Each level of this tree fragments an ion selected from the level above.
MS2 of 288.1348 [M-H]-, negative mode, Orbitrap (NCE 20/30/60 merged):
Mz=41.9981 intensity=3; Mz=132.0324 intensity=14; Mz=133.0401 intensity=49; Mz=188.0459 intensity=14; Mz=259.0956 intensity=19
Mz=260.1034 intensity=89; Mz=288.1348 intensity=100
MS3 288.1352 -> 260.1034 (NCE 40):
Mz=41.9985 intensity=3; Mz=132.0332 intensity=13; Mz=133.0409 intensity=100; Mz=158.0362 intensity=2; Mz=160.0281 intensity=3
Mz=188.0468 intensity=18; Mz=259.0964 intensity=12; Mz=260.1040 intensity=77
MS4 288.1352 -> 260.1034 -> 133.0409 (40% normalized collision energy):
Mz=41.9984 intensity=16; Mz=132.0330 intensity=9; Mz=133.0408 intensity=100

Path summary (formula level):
C15H18N3O3- -(C2H4)-> C13H14N3O3- -(C6H9NO2)-> C7H5N2O-
1. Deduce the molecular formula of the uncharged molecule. C15H19N3O3
2. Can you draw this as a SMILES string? CCOc1nc2ccc(C(=O)NCC3CCCO3)cc2[nH]1
